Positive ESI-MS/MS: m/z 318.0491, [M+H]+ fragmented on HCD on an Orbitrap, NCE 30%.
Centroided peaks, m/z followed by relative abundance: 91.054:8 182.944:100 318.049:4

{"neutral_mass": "317.0415", "formula": "C16H16BrNO", "fragments": "182.944 C7H4BrO+; 91.054 C7H7+", "smiles": "c1cccc(C(=O)NCCCc2ccccc2)c1Br", "name": "2-bromo-N-(3-phenylpropyl)benzamide"}
